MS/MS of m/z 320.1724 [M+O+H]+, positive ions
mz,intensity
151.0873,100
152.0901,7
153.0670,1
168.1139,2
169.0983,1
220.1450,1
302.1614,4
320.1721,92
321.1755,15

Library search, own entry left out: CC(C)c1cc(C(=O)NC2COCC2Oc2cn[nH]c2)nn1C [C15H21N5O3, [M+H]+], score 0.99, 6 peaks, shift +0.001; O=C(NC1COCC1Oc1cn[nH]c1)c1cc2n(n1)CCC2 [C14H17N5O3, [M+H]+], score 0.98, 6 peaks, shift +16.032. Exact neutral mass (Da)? 303.1695. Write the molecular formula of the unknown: C15H21N5O2. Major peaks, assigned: 302.1614 C15H20N5O2+, 151.0873 C8H11N2O+. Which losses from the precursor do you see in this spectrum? H2O (water) to 302.1614. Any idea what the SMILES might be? CC(NC(=O)c1c[nH]nc1C1CCOCC1)c1cnn(C)c1. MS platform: Bruker timsTOF Pro 2. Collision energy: 20 eV. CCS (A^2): 175.2.
